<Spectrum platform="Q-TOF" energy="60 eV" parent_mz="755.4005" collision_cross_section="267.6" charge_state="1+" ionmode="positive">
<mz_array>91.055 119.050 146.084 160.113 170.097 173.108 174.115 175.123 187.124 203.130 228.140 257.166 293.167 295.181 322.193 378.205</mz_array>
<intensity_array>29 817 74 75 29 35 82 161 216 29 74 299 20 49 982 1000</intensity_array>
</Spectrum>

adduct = [2M+H]+
formula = C20H23N7O
smiles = Cc1cccc(C(=O)NCC23CCCC2CN(c2ccc4nnnn4n2)C3)c1
